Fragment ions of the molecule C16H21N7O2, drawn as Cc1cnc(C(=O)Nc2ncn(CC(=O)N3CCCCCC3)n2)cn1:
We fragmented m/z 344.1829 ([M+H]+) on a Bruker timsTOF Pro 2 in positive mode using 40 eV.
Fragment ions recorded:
93.0448 100
98.0966 65
112.1123 11
121.0397 18
326.1729 33
344.1821 7
CCS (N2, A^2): 188.1
